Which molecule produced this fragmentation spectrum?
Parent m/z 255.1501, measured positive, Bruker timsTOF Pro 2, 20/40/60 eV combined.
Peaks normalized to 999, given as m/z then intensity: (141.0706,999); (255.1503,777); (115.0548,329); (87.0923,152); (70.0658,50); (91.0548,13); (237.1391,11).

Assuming [M+H]+, what neutral mass results? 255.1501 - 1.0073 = 254.1428 Da.
Formula: C16H18N2O, +3.6 ppm, RDBE 9 (one of 14 candidates at 10 ppm).
What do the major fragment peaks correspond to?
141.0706 C11H9+, loss of C5H10N2O
87.0923 C4H11N2+, loss of C12H8O
70.0658 C4H8N+, loss of C12H11NO; pyrrolinium (proline/pyrrolidine immonium)
Thus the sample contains 2-(naphthalen-1-yl)-N-(pyrrolidin-3-yl)acetamide (C16H18N2O), drawn as N1CCC(NC(=O)Cc2cccc3ccccc23)C1.
